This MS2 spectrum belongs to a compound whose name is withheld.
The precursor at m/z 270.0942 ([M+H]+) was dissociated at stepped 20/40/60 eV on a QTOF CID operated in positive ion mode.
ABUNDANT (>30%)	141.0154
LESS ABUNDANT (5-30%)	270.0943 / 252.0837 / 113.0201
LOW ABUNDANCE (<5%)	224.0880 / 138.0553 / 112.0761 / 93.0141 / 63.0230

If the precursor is [M+H]+, then M = 270.0942 - 1.0073 = 269.0869 Da.
Against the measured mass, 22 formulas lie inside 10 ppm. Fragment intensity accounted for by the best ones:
C8H19N3O3S2 +0.5 ppm, 95%
C13H13F2NO3 +2.1 ppm, 100%
C6H10F3N7O2 +7.9 ppm, 93%
C13H13F2NO3 explains the most fragment signal, so it is taken as the formula (+2.1 ppm, 7 rings plus double bonds).
Sub-formulas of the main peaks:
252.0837 C13H12F2NO2+, loss of water (H2O)
141.0154 C7H3F2O+, loss of C6H11NO2
113.0201 C6H3F2+, loss of C7H11NO3
Bond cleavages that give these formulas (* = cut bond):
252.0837 *C(=O)C1CCN(C(=O)c2c(F)cccc2F)C1C
141.0154 *C(=O)c1c(F)cccc1F
113.0201 *c1c(F)cccc1F
Pretty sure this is CC1C(C(=O)O)CCN1C(=O)c1c(F)cccc1F - formula checks out as C13H13F2NO3.
